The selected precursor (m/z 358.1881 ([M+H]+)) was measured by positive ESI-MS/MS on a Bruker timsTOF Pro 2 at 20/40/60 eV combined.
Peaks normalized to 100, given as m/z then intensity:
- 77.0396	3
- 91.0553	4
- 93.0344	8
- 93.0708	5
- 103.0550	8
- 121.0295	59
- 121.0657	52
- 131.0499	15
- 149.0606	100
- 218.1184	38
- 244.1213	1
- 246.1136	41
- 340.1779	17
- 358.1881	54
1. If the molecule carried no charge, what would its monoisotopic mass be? 357.1801
2. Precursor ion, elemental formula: C18H24N5O3+
3. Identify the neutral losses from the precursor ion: H2O (water) to 340.1779
4. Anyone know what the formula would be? C18H23N5O3
5. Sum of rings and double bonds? 10
6. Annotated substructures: amide, benzene ring, pyrrolidine
7. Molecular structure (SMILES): CCOc1ccccc1C(=O)N1CCCC1C(=O)NCc1nncn1C
8. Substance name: 1-(2-ethoxybenzoyl)-N-[(4-methyl-4H-1,2,4-triazol-3-yl)methyl]pyrrolidine-2-carboxamide
